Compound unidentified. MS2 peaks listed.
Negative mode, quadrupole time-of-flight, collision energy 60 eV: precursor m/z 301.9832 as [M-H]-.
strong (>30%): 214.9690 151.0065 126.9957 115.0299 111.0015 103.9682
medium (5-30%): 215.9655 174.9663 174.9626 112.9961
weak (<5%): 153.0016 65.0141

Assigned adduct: [M-H]-. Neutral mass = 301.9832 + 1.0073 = 302.9905 Da.
Accurate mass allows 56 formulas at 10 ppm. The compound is C10H10ClN3O2S2 (+0.6 ppm, 7 rings plus double bonds).
Product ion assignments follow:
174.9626 C6H4ClO2S-, loss of C4H5N3S
111.0015 C4H3N2S-, loss of C6H6ClNO2S
Fragment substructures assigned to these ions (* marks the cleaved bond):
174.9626 *S(=O)(=O)c1ccc(Cl)cc1
111.0015 *c1nnc(CC)s1
It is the C10H10ClN3O2S2 compound drawn as c1(Cl)ccc(S(=O)(=O)Nc2nnc(CC)s2)cc1.
